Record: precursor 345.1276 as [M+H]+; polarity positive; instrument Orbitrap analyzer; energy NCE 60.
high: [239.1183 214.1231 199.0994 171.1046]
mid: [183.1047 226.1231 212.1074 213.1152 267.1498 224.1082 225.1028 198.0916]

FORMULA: C18H20N2O3S
GROUPS: amide, methoxy, benzene ring, pyridine
NAME: 4-(2-cyclopropyl-6-methoxyquinoline-4-carbonyl)-1lambda4-thiomorpholin-1-one
SMILES: c12ccc(OC)cc1c(C(=O)N1CC[S+]([O-])CC1)cc(C1CC1)n2
